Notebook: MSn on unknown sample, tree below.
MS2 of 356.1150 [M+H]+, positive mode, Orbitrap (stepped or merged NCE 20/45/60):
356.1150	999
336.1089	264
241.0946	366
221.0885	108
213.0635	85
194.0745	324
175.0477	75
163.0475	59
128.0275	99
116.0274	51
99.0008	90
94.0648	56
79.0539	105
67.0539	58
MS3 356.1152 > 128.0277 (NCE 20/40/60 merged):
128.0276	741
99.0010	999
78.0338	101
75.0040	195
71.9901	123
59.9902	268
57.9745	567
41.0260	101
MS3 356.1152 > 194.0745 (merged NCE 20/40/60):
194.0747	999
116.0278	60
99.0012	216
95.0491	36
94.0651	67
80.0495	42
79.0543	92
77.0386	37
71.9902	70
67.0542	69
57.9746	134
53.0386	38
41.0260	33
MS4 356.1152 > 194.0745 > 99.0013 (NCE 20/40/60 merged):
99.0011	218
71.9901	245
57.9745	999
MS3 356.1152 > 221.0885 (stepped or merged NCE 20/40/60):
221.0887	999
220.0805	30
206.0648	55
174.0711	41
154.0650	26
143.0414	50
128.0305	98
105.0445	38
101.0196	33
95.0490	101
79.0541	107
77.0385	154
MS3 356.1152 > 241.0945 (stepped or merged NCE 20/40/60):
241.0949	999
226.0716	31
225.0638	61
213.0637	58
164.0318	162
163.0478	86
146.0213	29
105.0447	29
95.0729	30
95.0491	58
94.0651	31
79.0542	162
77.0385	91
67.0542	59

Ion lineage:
C15H17F3N5S+ -(C11H11F3N2)-> C4H6N3S+
C15H17F3N5S+ -(C6H5F3N2)-> C9H12N3S+ -(C6H9N)-> C3H3N2S+
C15H17F3N5S+ -(C3H6FN3S)-> C12H11F2N2+
C15H17F3N5S+ -(C3H5N3S)-> C12H12F3N2+
1. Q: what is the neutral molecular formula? C15H16F3N5S
2. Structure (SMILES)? Cc1nnc(N2CCC3CN(c4ccc(C(F)(F)F)cn4)CC32)s1
